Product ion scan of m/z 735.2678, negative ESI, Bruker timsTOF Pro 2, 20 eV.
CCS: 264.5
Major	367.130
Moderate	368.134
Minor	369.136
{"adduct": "[2M-H]-", "neutral_mass": "368.1372", "formula": "C20H20N2O5", "fragments": "367.130 C20H19N2O5-"}
